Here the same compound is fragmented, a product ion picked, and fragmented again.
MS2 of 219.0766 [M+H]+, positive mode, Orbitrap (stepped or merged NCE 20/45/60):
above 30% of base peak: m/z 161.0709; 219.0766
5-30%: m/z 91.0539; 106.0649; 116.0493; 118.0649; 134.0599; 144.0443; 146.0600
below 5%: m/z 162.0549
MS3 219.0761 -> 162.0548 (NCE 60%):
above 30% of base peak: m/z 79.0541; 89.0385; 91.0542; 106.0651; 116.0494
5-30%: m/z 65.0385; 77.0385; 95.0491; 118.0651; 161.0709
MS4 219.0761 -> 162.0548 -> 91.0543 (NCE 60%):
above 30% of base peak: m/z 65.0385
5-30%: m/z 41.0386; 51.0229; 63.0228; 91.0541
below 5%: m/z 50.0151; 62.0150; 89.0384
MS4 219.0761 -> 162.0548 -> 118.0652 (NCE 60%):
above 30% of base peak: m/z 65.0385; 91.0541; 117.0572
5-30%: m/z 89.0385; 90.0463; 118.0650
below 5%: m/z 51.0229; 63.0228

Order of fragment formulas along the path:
C11H11N2O3+ -(C2H3NO)-> C9H8NO2+ -(CO2)-> C8H8N+
Formula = C11H10N2O3
Smiles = Cc1cccc2c(=O)n(CC(=O)O)cnc12
